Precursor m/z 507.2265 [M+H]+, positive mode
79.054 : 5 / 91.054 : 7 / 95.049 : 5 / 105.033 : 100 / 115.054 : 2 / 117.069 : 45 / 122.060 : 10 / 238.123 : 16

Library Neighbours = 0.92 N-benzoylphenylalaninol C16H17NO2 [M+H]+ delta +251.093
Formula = C32H30N2O4
Class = Organic acids and derivatives / Carboxylic acids and derivatives
Smiles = O=C(NC(COC(=O)C(Cc1ccccc1)NC(=O)c1ccccc1)Cc1ccccc1)c1ccccc1
Name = Asperphenamate
Reported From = Penicillium spathulatum, Begonia nantoensis, Penicillium megasporum and others
Instrument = Orbitrap ID-X
Collision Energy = 60% (normalized)
